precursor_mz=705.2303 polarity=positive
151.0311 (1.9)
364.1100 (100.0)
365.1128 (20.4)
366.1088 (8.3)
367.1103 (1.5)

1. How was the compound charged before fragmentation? [2M+Na]+
2. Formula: C18H19N3O2S
3. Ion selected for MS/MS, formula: C36H38N6NaO4S2+
4. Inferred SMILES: COc1ccc2ccccc2c1CNC(=O)N(C)Cc1nccs1
5. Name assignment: 1-[(2-methoxynaphthalen-1-yl)methyl]-3-methyl-3-[(1,3-thiazol-2-yl)methyl]urea
6. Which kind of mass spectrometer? Bruker timsTOF Pro 2
7. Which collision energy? 40 eV
8. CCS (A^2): 244.4
